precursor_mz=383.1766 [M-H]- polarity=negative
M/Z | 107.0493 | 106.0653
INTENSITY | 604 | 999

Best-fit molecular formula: C25H24N2O2
Detected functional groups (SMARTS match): amide; benzene ring; indole
Annotated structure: c1ccccc1C(CNC(=O)COc1ccccc1C)c1c[nH]c2ccccc12
Instrument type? Orbitrap ID-X
CE: 60% (normalized)
